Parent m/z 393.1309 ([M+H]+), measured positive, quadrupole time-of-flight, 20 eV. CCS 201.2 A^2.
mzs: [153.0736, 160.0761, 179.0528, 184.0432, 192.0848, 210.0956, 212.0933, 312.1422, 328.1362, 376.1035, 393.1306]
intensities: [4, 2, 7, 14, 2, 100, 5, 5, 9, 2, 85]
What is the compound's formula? C19H24N2O3S2
SMILES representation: C1CCCc2sc(C(=O)N(C)C(C)c3ccc(S(N)(=O)=O)cc3)cc2C1
Name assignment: N-methyl-N-[1-(4-sulfamoylphenyl)ethyl]-4H,5H,6H,7H,8H-cyclohepta[b]thiophene-2-carboxamide
